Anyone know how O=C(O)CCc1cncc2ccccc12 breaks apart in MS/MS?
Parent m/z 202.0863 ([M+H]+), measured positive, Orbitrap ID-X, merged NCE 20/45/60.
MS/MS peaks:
115.0542 / 8; 116.0620 / 8; 142.0652 / 6; 143.0730 / 71; 156.0809 / 6
202.0863 / 100
